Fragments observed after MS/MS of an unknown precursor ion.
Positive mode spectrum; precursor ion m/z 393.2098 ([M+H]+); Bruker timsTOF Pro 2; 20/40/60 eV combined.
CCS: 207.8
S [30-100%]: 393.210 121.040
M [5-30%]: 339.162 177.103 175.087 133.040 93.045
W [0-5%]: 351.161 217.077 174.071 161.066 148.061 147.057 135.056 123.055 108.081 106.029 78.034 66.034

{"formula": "C23H25FN4O", "smiles": "O=C(c1ccc(NCC2CC2)nc1)N1CCC(c2c[nH]c3cc(F)ccc23)CC1"}
